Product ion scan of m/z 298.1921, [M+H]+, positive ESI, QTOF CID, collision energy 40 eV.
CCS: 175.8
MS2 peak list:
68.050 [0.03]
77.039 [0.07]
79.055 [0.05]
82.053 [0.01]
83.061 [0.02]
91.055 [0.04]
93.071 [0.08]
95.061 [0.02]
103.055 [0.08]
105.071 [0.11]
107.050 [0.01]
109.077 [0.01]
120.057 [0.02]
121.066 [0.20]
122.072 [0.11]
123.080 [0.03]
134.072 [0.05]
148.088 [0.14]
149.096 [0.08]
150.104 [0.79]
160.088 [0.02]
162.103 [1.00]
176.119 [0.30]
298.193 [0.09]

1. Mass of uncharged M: 297.1841
2. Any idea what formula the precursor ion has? C18H24N3O+
3. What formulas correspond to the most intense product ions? 176.119 C10H14N3+, 162.103 C9H12N3+, 150.104 C8H12N3+, 149.096 C10H13O+, 148.088 C8H10N3+, 122.072 C6H8N3+, 121.066 C8H9O+, 105.071 C8H9+
4. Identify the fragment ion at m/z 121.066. C8H9O+
5. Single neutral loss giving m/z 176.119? C8H10O
6. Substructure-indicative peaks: 77.039 = phenyl
7. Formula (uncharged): C18H23N3O
8. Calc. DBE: 9
9. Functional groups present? benzene ring
10. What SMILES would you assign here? CCc1cccc(OCCn2nc(C3CC3)nc2C2CC2)c1
